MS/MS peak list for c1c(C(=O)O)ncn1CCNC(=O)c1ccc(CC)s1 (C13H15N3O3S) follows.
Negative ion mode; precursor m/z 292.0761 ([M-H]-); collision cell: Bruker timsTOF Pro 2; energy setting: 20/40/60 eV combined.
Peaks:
# peak_mz,relative abundance
111.018,61
111.026,100
214.089,27
221.077,37
248.087,92
292.074,11
Collision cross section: 181.9
